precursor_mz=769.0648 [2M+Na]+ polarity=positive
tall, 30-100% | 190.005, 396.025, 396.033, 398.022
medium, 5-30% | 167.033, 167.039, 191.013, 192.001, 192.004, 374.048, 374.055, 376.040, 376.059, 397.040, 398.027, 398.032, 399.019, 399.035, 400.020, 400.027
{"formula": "C18H13Cl2N3O2", "rdbe": "13", "smiles": "CNC(=O)c1cc(NC(=O)c2cc(Cl)cc3cccnc23)ccc1Cl", "name": "6-chloro-N-[4-chloro-3-(methylcarbamoyl)phenyl]quinoline-8-carboxamide", "instrument": "Bruker timsTOF Pro 2", "collision_energy": "60 eV", "ccs": "258.8"}
